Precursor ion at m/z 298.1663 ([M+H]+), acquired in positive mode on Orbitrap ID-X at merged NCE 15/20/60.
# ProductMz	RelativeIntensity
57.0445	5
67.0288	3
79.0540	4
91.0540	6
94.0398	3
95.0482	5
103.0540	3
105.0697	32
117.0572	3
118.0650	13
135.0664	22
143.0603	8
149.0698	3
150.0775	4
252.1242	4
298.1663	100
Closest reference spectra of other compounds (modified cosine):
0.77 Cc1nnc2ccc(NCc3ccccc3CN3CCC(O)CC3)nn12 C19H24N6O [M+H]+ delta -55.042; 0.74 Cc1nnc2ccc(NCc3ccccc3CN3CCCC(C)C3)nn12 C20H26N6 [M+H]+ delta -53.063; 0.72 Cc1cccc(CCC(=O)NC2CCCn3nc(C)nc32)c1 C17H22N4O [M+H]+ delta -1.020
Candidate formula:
C16H19N5O
Which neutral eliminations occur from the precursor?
C2H6O (ethanol) to 252.1242
Predicted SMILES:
CCOCc1ccccc1CNc1ccc2nc(C)nn2n1
